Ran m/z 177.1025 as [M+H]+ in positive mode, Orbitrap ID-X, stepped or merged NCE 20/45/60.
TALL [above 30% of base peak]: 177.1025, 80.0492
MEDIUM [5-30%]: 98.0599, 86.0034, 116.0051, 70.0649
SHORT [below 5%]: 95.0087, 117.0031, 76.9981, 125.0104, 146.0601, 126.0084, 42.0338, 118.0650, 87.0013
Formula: C10H12N2O
Identify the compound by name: cotinine
Structure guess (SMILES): CN1C(=O)CCC1c1cccnc1
Reported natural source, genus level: Nicotiana
